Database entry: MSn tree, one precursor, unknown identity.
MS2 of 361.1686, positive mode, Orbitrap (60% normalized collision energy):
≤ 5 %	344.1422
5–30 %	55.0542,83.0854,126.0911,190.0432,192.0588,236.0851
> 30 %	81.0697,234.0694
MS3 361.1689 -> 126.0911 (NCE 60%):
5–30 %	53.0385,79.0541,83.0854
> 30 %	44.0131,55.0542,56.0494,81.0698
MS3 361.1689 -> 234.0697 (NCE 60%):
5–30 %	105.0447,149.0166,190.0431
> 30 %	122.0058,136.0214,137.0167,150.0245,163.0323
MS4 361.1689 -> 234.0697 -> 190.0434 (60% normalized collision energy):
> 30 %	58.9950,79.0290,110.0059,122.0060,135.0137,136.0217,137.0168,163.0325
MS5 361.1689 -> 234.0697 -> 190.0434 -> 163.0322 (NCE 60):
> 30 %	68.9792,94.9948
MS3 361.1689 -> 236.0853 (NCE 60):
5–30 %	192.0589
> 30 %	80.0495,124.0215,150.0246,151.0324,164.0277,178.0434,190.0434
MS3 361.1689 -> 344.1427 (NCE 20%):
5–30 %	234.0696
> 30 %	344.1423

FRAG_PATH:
C18H25N4O2S+ -(C11H13N3OS)-> C7H12NO+
C18H25N4O2S+ -(C7H13NO)-> C11H12N3OS+ -(C2H4O)-> C9H8N3S+ -(CHN)-> C8H7N2S+
C18H25N4O2S+ -(C7H11NO)-> C11H14N3OS+
C18H25N4O2S+ -(H3N)-> C18H22N3O2S+
{"adduct": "[M+H]+", "formula": "C18H24N4O2S", "smiles": "NC1CCCC(C(=O)Nc2ccc3nc(N4CCOCC4)sc3c2)C1"}
